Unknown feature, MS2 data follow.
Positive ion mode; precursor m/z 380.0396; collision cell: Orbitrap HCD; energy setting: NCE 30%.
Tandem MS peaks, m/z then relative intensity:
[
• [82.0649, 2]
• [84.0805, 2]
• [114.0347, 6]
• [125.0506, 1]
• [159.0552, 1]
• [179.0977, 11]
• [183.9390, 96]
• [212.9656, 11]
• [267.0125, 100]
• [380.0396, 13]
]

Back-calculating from [M+H]+, 380.0396 - 1.0073 yields a neutral mass of 379.0323 Da.
The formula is C16H15BrFN3O2 (-2.2 ppm, RDBE 10).
Can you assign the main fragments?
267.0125 C11H12BrN2O+, loss of C5H4FNO
212.9656 C7H6BrN2O+, loss of C9H10FNO
183.9390 C6H3BrNO+, loss of C10H13FN2O
179.0977 C10H12FN2+, loss of C6H4BrNO2
114.0347 C5H5FNO+, loss of C11H11BrN2O
Here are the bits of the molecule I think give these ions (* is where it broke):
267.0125 *CC1CCN(C(=O)c2cncc(Br)c2)C1
183.9390 *C(=O)c1cncc(Br)c1
114.0347 *Oc1ccc(F)cn1
Which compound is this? 3-bromo-5-(3-{[(5-fluoropyridin-2-yl)oxy]methyl}pyrrolidine-1-carbonyl)pyridine, C16H15BrFN3O2, SMILES c1ncc(C(=O)N2CCC(COc3ccc(F)cn3)C2)cc1Br.
Stereoisomers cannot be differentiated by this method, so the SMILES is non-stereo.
